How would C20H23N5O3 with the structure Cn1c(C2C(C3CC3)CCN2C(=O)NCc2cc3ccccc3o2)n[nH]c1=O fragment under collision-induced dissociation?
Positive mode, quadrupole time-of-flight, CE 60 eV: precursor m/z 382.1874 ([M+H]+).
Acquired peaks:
BIG PEAKS | 131.050 [C9H7O+]
MID-SIZE PEAKS | 77.039 [C6H5+] 100.051 [C3H6N3O+] 103.055 [C8H7+] 110.097 [C7H12N+]
SMALL PEAKS | 68.050 69.058 79.054 [C6H7+] 81.070 [C6H9+] 91.055 [C7H7+] 93.070 [C7H9+] 105.034 [C7H5O+] 112.051 [C4H6N3O+] 164.082 [C8H10N3O+]
CCS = 192.5
